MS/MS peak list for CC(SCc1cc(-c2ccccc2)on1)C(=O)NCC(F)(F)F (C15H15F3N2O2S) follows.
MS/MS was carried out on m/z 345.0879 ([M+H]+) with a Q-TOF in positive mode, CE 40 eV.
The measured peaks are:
|m/z|intensidade|atribuição|
|---:|---:|---:|
|77.039|0.10|C6H5+|
|91.054|0.07||
|103.055|0.08||
|105.034|1.00||
|112.037|0.11|C3H5F3N+|
|115.054|0.20||
|130.066|0.30||
|133.065|0.13||
|144.058|0.07||
|147.027|0.08||
|159.027|0.11||
|159.068|0.11|C10H9NO+|
|172.076|0.10||
|175.022|0.06|C10H7OS+|
|200.053|0.13||
|218.064|0.27||
